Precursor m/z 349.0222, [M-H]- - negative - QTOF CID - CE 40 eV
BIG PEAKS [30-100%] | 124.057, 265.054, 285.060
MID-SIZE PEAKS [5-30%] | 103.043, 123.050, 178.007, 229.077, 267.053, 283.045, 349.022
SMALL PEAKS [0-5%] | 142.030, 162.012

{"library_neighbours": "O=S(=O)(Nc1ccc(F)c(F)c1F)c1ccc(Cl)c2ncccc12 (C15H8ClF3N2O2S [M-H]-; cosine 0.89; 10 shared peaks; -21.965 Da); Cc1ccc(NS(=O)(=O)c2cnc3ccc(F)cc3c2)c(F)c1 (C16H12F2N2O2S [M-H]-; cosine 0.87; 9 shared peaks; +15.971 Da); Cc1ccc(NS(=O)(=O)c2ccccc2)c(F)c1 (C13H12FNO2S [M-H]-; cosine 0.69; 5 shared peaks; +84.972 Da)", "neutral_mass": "350.0292", "candidate_formulas": "C16H12ClFN2O2S (+0.8 ppm), C15H14Cl2F2O3 (+1.9 ppm), C10H11ClN4O8 (+8.4 ppm); 140 CHNOPSFCl formulas within 10 ppm", "formula": "C16H12ClFN2O2S", "precursor_ion": "C16H11ClFN2O2S-", "fragments": "162.012 C9H5ClN-, 124.057 C7H7FN-, 103.043 C7H5N-", "smiles": "Cc1ccc(NS(=O)(=O)c2ccc(Cl)c3ncccc23)c(F)c1", "name": "8-chloro-N-(2-fluoro-4-methylphenyl)quinoline-5-sulfonamide"}
